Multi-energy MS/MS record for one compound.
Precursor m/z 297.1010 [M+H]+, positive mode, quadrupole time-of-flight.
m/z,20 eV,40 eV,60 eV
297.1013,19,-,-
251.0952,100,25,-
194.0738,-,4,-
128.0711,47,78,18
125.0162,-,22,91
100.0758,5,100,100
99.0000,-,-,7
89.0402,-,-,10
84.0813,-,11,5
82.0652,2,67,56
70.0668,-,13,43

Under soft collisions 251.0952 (C13H16ClN2O+) leads; under hard collisions 100.0758 (C5H10NO+) leads.
Question: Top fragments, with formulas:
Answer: 251.0952 C13H16ClN2O+; 128.0711 C6H10NO2+; 125.0162 C7H6Cl+; 100.0758 C5H10NO+; 89.0402 C7H5+; 84.0813 C5H10N+; 82.0652 C5H8N+; 70.0668 C4H8N+
Question: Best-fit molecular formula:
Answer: C14H17ClN2O3
Question: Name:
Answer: 1-({[(3-chlorophenyl)methyl]carbamoyl}methyl)pyrrolidine-2-carboxylic acid
Question: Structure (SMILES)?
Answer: O=C(CN1CCCC1C(=O)O)NCc1cccc(Cl)c1
